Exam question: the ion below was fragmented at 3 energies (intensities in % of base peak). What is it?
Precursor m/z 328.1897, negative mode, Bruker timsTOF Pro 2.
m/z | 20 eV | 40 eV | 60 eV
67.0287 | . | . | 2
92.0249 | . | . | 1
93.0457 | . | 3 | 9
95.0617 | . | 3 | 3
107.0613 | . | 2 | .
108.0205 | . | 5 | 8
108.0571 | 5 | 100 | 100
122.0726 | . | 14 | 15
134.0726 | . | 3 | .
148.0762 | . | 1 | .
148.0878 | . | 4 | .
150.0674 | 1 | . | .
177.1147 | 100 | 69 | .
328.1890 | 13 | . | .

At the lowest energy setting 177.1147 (C9H13N4-) is the base peak; at the highest, 108.0571 (C5H6N3-) is.
1. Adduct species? [M-H]-
2. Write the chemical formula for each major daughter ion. 177.1147 C9H13N4-; 122.0726 C6H8N3-; 108.0571 C5H6N3-
3. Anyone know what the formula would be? C16H23N7O
4. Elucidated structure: Cc1nccc(N2CCN(C(=O)Nc3cnn(C(C)C)c3)CC2)n1
